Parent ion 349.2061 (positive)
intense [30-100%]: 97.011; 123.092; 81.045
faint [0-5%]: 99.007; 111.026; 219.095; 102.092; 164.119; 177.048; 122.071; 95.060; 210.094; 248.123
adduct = [M+H]+
formula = C18H28N4OS
fragments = 123.092 C7H11N2+, 97.011 C5H5S+, 81.045 C4H5N2+
rdbe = 7
smiles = CCCn1cc(CNCC(c2cccs2)N2CCOC(C)C2)cn1
instrument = Bruker timsTOF Pro 2
collision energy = 40 eV
ccs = 181.4
